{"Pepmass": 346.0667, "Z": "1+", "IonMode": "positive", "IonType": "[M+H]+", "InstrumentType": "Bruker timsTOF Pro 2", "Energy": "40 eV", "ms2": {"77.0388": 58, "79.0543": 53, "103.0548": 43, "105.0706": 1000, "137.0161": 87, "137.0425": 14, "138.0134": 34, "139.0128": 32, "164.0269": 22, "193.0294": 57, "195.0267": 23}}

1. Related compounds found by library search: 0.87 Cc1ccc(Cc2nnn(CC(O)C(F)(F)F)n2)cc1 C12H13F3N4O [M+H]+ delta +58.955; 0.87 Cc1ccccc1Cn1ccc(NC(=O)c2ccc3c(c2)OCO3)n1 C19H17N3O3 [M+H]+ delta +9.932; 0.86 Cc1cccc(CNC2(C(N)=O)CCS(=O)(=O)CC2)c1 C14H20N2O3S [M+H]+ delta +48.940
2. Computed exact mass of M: 345.0590
3. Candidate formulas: C18H16ClNO2S (+1.1 ppm), C8H16F4NO7P (-1.8 ppm), C7H15F4N3O6S (-6.8 ppm); 106 CHNOPSFCl formulas within 10 ppm
4. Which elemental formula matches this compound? C18H16ClNO2S
5. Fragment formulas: 105.0706 C8H9+; 103.0548 C8H7+; 79.0543 C6H7+; 77.0388 C6H5+
6. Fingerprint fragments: 77.0388 = phenyl
7. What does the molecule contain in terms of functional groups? benzene ring, aryl chloride
8. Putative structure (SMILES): Cc1ccc(CS(=O)Cc2coc(-c3ccccc3Cl)n2)cc1
